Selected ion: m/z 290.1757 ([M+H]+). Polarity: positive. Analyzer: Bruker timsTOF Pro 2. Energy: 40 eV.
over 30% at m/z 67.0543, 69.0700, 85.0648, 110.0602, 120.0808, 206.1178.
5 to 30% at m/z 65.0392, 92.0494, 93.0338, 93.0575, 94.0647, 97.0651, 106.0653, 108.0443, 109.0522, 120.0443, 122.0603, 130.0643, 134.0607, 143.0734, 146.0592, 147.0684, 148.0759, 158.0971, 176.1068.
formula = C17H23NO3
name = N-{4-[(oxolan-2-yl)methoxy]phenyl}cyclopentanecarboxamide
smiles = O=C(Nc1ccc(OCC2CCCO2)cc1)C1CCCC1
